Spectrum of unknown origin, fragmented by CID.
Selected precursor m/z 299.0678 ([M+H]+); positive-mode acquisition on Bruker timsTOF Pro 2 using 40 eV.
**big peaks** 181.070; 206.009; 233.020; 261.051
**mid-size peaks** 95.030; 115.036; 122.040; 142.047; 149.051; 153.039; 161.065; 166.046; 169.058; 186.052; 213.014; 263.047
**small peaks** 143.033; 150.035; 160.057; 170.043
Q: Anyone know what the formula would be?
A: C10H13F3N2O3S
Q: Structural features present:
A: alcohol; aniline nitrogen; sulfonamide; benzene ring; trifluoromethyl
Q: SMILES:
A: CC(O)CNc1ccc(S(N)(=O)=O)cc1C(F)(F)F
